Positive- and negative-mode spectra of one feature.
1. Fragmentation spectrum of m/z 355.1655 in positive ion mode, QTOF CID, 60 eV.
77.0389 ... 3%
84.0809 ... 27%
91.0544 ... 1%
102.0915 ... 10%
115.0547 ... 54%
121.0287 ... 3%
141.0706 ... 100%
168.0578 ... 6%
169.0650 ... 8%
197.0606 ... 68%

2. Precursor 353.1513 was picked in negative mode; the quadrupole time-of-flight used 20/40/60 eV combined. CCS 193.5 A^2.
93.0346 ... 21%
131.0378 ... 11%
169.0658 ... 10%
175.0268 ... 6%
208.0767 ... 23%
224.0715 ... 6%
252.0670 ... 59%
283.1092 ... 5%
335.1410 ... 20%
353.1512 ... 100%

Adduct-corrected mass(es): 354.1582 from 355.1655 as [M+H]+, 354.1586 from 353.1513 as [M-H]-.
formula	C20H22N2O4
fragments	from the [M+H]+ precursor, 197.0606 C13H9O2+, 169.0650 C12H9O+, 141.0706 C11H9+, 102.0915 C5H12NO+, 84.0809 C5H10N+
smiles	c1cc(Oc2ccccc2)ccc1C(=O)NCC(=O)N1CCCC(O)C1
